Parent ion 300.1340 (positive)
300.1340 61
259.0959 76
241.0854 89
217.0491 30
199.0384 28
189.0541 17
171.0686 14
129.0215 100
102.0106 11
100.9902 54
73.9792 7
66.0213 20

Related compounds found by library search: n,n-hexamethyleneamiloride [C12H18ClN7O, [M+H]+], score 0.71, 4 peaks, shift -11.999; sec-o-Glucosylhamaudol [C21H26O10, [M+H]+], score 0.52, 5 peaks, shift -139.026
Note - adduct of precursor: [M+H]+
Theoretical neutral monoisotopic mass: 299.1261
Formula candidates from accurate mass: C12H21F3NO2P (+1.7 ppm), C11H18ClN7O (+2.0 ppm), C9H23ClN5O2P (-3.6 ppm); 17 CHNOPSFCl formulas within 5 ppm
Chemical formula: C11H18ClN7O
Ion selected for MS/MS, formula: C11H19ClN7O+
Calc. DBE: 6
SMILES: CCN(c1nc(N)c(C(=O)N=C(N)N)nc1Cl)C(C)C
What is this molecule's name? EIPA
Instrument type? Orbitrap ID-X, MSn scans merged into one pseudo-MS2
Which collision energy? NCE 20/30/40/60 merged
